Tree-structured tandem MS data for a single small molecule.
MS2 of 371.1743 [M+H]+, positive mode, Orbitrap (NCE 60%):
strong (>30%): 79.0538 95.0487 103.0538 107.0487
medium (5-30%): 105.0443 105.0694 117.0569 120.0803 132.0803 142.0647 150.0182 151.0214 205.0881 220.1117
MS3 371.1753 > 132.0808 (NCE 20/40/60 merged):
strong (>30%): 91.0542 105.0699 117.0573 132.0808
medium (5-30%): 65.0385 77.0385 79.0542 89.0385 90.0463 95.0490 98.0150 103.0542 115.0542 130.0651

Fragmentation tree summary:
C24H23N2O2+ -(C15H13NO2)-> C9H10N+
1. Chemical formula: C24H22N2O2
2. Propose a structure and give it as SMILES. O=C(COc1ccccc1)NCC(c1ccccc1)c1c[nH]c2ccccc12
3. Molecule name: N-[2-(1H-indol-3-yl)-2-phenylethyl]-2-phenoxyacetamide
